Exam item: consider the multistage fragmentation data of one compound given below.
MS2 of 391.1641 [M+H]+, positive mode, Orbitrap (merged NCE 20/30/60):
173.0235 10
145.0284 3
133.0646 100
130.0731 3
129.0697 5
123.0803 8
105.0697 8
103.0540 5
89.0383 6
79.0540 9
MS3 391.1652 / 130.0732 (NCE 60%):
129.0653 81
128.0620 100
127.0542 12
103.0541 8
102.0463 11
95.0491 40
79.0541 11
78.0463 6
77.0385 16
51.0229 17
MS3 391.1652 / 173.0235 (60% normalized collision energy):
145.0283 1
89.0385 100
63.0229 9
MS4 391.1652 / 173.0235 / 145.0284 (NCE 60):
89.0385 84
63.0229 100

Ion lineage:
C23H23N2O4+, minus C13H18N2O gives C10H5O3+, minus CO gives C9H5O2+
What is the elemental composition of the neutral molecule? C23H22N2O4
Write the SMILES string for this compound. CCc1ccc(C(=O)N2CCN(C(=O)c3coc(=O)c4ccccc34)CC2)cc1
